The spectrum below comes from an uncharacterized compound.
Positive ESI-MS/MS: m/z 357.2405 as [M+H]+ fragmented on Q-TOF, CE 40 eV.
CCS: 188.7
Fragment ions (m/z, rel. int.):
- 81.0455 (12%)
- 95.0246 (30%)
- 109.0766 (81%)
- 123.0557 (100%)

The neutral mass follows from [M+H]+ as 357.2405 - 1.0073 = 356.2332 Da.
Elemental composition C19H28N6O (+2.1 ppm, RDBE 9), picked from 26 formulas within 10 ppm.
Breaking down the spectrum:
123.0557 C6H7N2O+, loss of C13H22N4
109.0766 C6H9N2+, loss of C13H20N4O
95.0246 C4H3N2O+, loss of C15H26N4
81.0455 C4H5N2+, loss of C15H24N4O
Pretty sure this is CCn1cc(C(=O)N(Cc2nccn2CC)C2CC23CCNCC3)cn1 - formula checks out as C19H28N6O.
Isomers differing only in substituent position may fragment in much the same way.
